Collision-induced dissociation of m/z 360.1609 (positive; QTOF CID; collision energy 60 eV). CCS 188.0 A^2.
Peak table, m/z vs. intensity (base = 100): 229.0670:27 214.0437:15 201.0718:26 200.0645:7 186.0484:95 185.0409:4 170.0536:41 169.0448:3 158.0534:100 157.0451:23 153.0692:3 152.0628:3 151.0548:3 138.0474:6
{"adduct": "[M+H]+", "formula": "C20H22FNO4", "groups": "amide, methoxy, benzene ring, morpholine, aryl fluoride", "smiles": "COCC1CN(C(=O)c2ccc(-c3ccc(OC)cc3)cc2F)CCO1"}
